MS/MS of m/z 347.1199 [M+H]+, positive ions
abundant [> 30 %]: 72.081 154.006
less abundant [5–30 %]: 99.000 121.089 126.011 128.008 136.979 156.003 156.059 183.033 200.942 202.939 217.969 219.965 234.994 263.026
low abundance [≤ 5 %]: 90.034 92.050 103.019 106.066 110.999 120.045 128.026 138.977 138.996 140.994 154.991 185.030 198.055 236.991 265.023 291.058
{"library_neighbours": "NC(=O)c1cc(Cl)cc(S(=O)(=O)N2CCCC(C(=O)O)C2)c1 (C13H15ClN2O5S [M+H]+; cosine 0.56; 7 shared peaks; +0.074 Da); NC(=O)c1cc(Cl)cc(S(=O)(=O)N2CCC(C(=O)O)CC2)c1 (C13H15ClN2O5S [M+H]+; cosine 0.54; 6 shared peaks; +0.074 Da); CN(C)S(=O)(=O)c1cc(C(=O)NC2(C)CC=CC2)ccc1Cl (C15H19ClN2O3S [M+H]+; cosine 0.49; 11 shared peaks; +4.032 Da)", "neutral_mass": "346.1118", "candidate_formulas": "C15H23ClN2O3S (+2.4 ppm), C14H25Cl2FO4 (+3.6 ppm), C15H17F3N2O4 (-4.1 ppm); 91 CHNOPSFCl formulas within 10 ppm", "formula": "C15H23ClN2O3S", "fragments": "217.969 C7H5ClNO3S+; 200.942 C7H2ClO3S+; 154.006 C7H5ClNO+; 126.011 C6H5ClN+; 72.081 C4H10N+", "smiles": "CCN(CC)S(=O)(=O)c1cc(C(=O)NC(C)(C)C)ccc1Cl", "instrument": "Bruker timsTOF Pro 2", "collision_energy": "40 eV", "ccs": "183.8"}
